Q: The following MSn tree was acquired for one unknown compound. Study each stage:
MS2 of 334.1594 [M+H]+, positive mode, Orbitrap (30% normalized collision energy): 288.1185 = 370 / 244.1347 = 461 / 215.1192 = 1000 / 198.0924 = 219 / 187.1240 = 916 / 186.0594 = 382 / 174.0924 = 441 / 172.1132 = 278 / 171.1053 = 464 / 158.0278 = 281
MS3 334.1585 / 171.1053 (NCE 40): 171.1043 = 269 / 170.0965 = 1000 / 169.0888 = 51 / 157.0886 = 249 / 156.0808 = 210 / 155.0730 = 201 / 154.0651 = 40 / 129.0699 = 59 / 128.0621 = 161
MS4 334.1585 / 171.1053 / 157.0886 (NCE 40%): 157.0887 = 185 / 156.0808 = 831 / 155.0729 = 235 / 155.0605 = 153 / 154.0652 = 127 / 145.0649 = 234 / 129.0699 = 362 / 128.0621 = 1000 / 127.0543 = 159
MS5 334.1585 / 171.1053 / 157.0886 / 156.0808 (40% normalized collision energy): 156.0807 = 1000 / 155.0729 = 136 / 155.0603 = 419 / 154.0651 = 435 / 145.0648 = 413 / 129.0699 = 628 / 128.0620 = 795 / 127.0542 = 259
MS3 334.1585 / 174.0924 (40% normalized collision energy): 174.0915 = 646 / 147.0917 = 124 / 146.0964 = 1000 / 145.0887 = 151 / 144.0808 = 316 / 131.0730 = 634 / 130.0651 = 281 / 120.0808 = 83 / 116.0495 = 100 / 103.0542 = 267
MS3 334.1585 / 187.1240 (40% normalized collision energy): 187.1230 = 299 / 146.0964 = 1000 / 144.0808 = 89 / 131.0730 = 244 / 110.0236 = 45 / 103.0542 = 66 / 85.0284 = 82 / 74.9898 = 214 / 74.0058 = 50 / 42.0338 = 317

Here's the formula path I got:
C17H24N3O2S+, minus C5H11N2O2S gives C12H13N+, minus CH2 gives C11H11N+, minus H gives C11H10N+
C17H24N3O2S+, minus C5H9NO2S gives C12H15N2+
Elemental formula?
C17H23N3O2S
Annotated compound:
ethyl 4-[4-(dimethylamino)phenyl]-6-methyl-2-(methylsulfanyl)-1,4-dihydropyrimidine-5-carboxylate
Structure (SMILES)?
CCOC(=O)C1=C(C)NC(SC)=NC1c1ccc(N(C)C)cc1
